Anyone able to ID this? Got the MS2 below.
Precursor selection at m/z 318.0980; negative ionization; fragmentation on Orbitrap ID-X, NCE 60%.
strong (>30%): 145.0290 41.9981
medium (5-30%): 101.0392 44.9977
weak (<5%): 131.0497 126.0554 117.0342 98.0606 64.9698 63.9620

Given [M+HCOO]-, one obtains M = 318.0980 - 44.9982 = 273.0998 Da.
There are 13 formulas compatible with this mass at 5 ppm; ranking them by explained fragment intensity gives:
C13H17F2NOS -0.3 ppm, 100%
C8H15N7O2S -3.6 ppm, 100%
C16H16FNS +3.8 ppm, 100%
C15H15NO4 -1.1 ppm, 98%
Coverage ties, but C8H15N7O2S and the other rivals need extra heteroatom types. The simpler C15H15NO4 is right (-1.1 ppm; RDBE 9).
Product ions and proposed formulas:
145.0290 C9H5O2-, loss of C7H11NO4
101.0392 C8H5-, loss of C8H11NO6
41.9981 CNO-, loss of C15H16O5; cyanate
Conclusion: N-[(1-hydroxycyclobutyl)methyl]-4-oxo-4H-chromene-2-carboxamide, C15H15NO4, O=C(NCC1(O)CCC1)c1cc(=O)c2ccccc2o1.
